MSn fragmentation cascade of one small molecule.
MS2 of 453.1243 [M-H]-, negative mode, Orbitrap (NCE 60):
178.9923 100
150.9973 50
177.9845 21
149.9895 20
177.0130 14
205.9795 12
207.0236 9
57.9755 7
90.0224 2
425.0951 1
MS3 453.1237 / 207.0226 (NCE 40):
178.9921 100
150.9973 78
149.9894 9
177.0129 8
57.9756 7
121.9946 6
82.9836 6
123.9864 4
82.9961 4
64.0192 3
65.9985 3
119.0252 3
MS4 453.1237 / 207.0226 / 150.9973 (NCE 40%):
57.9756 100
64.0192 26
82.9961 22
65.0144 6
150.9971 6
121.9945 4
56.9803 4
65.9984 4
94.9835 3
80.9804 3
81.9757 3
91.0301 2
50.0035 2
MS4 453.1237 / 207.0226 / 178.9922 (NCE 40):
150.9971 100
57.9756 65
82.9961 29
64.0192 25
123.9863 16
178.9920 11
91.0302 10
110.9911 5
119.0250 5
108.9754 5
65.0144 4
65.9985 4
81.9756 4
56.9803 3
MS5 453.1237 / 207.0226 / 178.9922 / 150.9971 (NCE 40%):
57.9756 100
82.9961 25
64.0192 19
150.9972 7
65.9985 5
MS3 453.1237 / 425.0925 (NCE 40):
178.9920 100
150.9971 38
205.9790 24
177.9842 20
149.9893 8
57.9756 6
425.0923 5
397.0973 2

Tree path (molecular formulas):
C22H21N4O5S-, minus C13H14N2O3 gives C9H7N2O2S-, minus C3H4O gives C6H3N2OS-
C22H21N4O5S-, minus C13H14N2O3 gives C9H7N2O2S-, minus C2H4 gives C7H3N2O2S-, minus CO gives C6H3N2OS-
C22H21N4O5S-, minus C2H4 gives C20H17N4O5S-
{"formula": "C22H22N4O5S", "smiles": "c1cn(C)c(=O)cc1C(=O)N1CCCCC1C(=O)Nc1nc2cc3c(cc2s1)OCCO3"}
